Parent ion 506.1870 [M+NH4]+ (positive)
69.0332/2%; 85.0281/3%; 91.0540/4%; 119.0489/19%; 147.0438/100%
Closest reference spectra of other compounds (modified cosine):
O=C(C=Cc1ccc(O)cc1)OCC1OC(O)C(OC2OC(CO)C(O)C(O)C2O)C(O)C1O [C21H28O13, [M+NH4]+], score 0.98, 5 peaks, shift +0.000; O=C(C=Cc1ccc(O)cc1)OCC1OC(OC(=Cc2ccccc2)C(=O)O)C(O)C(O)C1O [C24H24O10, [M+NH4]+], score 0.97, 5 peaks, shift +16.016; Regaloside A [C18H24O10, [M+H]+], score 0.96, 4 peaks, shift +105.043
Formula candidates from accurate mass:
C24H31Cl2FO5 (-0.2 ppm), C21H28O13 (+0.4 ppm), C18H31ClF5O5P (+2.9 ppm), C17H28Cl2F2N6O4 (+3.0 ppm), C21H25ClN8O2S (+4.5 ppm); 200 CHNOPSFCl formulas within 5 ppm
Suggest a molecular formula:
C21H28O13
Fragment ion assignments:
147.0438 C9H7O2+; 119.0489 C8H7O+; 91.0540 C7H7+; 85.0281 C4H5O2+
Which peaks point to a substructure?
147.0438 = coumaroyl acylium, 91.0540 = benzyl/tropylium
Q: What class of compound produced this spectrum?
Phenylpropanoids and polyketides > Cinnamic acids and derivatives > Hydroxycinnamic acids and derivatives
Translate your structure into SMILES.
O1C(COC(=O)C=Cc2ccc(O)cc2)C(O)C(O)C(O)C1OC1(CO)OC(CO)C(O)C1O
Instrument:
Orbitrap ID-X
Which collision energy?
NCE 60
